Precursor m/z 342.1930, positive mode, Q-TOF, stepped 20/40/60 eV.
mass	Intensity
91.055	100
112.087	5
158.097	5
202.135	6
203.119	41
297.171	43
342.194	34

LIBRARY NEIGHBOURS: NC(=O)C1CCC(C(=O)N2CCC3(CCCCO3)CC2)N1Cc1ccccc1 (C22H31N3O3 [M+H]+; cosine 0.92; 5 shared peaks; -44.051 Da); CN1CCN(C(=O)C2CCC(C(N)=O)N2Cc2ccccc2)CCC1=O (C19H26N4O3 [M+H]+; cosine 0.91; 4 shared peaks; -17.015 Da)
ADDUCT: [M+H]+
CANDIDATE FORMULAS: C15H32FNO2S2 (-0.4 ppm), C18H23N5O2 (+1.6 ppm), C15H27ClF3N3 (+3.4 ppm), C15H27N5O2S (-8.3 ppm); 32 CHNOPSFCl formulas within 10 ppm
FORMULA: C18H23N5O2
DIAGNOSTIC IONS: 91.055 = benzyl/tropylium
SMILES: CCn1nccc1NC(=O)C1CCC(C(N)=O)N1Cc1ccccc1
NAME: (2R,5S)-1-benzyl-N2-(1-ethyl-1H-pyrazol-5-yl)pyrrolidine-2,5-dicarboxamide
